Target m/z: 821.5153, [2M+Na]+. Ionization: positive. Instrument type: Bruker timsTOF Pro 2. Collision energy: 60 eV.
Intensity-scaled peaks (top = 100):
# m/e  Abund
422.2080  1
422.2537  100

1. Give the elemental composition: C22H33N5O2
2. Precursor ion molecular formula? C44H66N10NaO4+
3. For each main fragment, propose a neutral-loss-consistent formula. 422.2537 C22H33N5NaO2+
4. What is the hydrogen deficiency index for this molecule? 9
